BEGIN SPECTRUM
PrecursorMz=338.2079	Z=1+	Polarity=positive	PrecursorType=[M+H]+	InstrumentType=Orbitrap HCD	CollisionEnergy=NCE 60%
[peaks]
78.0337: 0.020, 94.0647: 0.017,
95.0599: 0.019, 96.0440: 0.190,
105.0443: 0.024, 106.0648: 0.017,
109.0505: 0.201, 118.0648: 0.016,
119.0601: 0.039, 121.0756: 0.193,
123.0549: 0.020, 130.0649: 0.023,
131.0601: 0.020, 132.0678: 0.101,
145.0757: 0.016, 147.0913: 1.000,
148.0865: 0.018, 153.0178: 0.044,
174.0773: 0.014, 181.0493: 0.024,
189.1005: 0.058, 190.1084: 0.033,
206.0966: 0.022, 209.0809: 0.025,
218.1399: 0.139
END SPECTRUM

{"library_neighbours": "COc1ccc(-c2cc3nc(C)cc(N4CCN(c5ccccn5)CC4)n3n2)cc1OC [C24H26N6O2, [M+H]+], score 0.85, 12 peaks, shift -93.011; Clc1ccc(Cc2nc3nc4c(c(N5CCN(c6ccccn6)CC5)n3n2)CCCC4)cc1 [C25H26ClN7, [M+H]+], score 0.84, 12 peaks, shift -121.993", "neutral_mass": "337.2015", "formula": "C18H23N7", "fragments": "218.1399 C11H16N5+, 147.0913 C9H11N2+, 121.0756 C7H9N2+", "smiles": "C1CN(c2c(CCC)c(C)nc3ncnn23)CCN1c1ccccn1", "name": "1-{5-METHYL-6-PROPYL-[1,2,4]TRIAZOLO[1,5-A]PYRIMIDIN-7-YL}-4-(PYRIDIN-2-YL)PIPERAZINE"}
